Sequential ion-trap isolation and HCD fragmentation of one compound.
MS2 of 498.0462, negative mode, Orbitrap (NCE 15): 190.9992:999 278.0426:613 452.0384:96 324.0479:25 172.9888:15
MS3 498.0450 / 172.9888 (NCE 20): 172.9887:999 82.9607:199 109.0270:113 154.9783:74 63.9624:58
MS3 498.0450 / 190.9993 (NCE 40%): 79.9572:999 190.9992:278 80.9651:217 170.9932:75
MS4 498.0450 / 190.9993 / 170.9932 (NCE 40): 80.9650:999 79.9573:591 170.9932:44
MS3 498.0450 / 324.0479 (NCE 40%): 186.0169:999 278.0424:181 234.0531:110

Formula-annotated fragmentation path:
C19H14F6NO6S-, minus C15H10F3NO4 gives C4H4F3O2S-
C19H14F6NO6S-, minus C15H8F3NO3 gives C4H6F3O3S-, minus FH gives C4H5F2O3S-
adduct: [M+HCOO]-
formula: C18H13F6NO4S
smiles: N#Cc1c(Oc2cccc(OS(=O)(=O)CCCC(F)(F)F)c2)cccc1C(F)(F)F
name: BAY 59-3074
